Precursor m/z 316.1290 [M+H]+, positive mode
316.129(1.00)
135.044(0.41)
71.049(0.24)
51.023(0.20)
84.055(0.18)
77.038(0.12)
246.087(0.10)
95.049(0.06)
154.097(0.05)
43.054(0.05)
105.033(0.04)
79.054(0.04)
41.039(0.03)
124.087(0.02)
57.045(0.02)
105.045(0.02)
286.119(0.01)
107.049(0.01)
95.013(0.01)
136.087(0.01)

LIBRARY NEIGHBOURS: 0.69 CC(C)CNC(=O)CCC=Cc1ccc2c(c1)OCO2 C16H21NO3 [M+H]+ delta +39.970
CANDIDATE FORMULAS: C16H17N3O4 (-0.6 ppm), C17H18FN3S (+3.7 ppm), C10H26N3O2PS2 (+4.2 ppm), C17H13N7 (-4.8 ppm), C16H20ClF2NO (+5.0 ppm); 21 CHNOPSFCl formulas within 5 ppm
FORMULA: C16H17N3O4
PRECURSOR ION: C16H18N3O4+
RDBE: 10
SMILES: O=C(Cc1ccc2c(c1)OCO2)Nc1cnn(C2CCOC2)c1
INSTRUMENT: Orbitrap ID-X, MSn scans merged into one pseudo-MS2
COLLISION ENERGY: merged NCE 20/40/45/60
